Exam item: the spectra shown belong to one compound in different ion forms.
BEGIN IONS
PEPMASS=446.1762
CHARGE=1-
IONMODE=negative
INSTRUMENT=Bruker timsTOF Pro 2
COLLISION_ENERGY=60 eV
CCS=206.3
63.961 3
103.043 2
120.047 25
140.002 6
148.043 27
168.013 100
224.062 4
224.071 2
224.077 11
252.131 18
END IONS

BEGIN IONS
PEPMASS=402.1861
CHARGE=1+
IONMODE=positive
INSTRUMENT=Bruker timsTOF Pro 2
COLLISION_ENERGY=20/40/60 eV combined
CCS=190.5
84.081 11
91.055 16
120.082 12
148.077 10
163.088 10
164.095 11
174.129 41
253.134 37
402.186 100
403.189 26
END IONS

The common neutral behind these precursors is 401.1780 from 446.1762 as [M+HCOO]-, 401.1788 from 402.1861 as [M+H]+.
Q: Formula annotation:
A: C21H27N3O3S
Q: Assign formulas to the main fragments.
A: from the [M+H]+ precursor, 253.134 C16H17N2O+, 164.095 C9H12N2O+, 120.082 C8H10N+, 91.055 C7H7+, 84.081 C5H10N+
Q: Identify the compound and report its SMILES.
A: CN(C)c1cccc(C(=O)NCc2ccc(S(=O)(=O)N3CCCCC3)cc2)c1
